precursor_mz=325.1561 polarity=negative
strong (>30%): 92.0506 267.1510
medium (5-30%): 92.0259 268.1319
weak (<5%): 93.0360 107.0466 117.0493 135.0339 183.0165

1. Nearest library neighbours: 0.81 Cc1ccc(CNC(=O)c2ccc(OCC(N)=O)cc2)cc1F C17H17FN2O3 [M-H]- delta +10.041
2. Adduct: [M-H]-
3. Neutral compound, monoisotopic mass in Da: 326.1630
4. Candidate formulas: C19H22N2O3 (+1.0 ppm), C13H24F2N2O5 (-6.0 ppm), C10H27N6O2PS (-6.1 ppm); 41 CHNOPSFCl formulas within 10 ppm
5. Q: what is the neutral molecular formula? C19H22N2O3
6. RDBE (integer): 10
7. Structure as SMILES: CC(CCc1ccccc1)NC(=O)c1ccc(OCC(N)=O)cc1
8. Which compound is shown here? 4-(carbamoylmethoxy)-N-(4-phenylbutan-2-yl)benzamide
9. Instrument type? Bruker timsTOF Pro 2
10. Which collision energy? 40 eV
11. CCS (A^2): 191.1
